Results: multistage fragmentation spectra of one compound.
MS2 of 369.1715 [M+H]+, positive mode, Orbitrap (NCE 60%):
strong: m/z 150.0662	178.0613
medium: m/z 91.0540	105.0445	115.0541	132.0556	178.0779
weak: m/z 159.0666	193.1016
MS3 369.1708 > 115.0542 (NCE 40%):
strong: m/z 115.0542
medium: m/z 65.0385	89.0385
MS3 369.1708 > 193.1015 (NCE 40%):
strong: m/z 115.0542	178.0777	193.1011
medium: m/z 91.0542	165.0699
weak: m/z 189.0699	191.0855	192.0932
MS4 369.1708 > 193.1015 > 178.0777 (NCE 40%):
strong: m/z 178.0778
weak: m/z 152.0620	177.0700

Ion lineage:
C23H21N4O+ -(C14H14N4O)-> C9H7+
C23H21N4O+ -(C8H8N4O)-> C15H13+ -(CH3)-> C14H10+
1. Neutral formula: C23H20N4O
2. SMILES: Cc1nc2nccc(C(=O)N3CCc4ccccc4C3c3ccccc3)c2[nH]1
